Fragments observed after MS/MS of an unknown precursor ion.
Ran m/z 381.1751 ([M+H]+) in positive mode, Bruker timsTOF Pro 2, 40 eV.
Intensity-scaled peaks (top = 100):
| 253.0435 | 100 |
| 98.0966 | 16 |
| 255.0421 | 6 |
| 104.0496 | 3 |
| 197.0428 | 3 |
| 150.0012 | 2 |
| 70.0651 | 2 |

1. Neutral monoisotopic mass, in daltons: 380.1671
2. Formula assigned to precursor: C21H25N4OS+
3. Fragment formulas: 253.0435 C14H9N2OS+; 98.0966 C6H12N+
4. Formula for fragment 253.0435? C14H9N2OS+
5. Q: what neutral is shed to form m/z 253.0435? C7H16N2
6. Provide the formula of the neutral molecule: C21H24N4OS
7. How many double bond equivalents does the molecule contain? 12
8. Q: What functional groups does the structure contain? amide, tertiary amine, benzene ring, piperidine, thiophene, pyrazole
9. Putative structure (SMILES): CN1CCC(N(C)C(=O)c2cn(-c3ccccc3)nc2-c2cccs2)CC1
